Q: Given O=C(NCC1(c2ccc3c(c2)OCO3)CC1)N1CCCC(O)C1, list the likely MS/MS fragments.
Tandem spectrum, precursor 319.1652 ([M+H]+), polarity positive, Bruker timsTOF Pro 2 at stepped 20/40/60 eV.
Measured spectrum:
m/z          intensidade
84.082       57
102.092      18
128.071      69
145.098      15
147.045      15
175.076      13
192.103      100
319.166      81
